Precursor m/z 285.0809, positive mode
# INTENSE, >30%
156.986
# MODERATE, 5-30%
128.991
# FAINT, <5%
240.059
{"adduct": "[M+H]+", "candidate_formulas": "C13H14ClFN2O2 (+3.0 ppm), C11H18F2O2S2 (+7.0 ppm), C6H8F4N8O (-7.4 ppm), C8H12ClF3N6 (-9.8 ppm); 39 CHNOPSFCl formulas within 10 ppm", "formula": "C13H14ClFN2O2", "smiles": "NC(=O)C1CCN(C(=O)c2ccc(Cl)cc2F)CC1", "instrument": "Bruker timsTOF Pro 2", "collision_energy": "40 eV", "ccs": "236.0"}
